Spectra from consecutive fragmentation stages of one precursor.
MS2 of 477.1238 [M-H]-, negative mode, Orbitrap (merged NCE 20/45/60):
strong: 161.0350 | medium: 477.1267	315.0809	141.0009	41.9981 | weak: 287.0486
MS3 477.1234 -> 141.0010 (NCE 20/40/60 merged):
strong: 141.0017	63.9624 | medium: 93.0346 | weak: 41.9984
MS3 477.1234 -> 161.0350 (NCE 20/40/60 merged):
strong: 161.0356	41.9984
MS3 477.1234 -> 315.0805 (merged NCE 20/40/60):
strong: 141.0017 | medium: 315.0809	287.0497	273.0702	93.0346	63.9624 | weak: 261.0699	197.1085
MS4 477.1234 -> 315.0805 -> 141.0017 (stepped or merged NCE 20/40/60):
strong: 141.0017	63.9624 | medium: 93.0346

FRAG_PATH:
C24H21N4O5S- -(C18H16N4O3)-> C6H5O2S-
C24H21N4O5S- -(C8H6N2O2)-> C16H15N2O3S- -(C10H10N2O)-> C6H5O2S-
{"formula": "C24H22N4O5S", "smiles": "Cc1ccc(NC(=O)CCn2c(=O)[nH]c(=O)c3ccccc32)cc1NS(=O)(=O)c1ccccc1"}
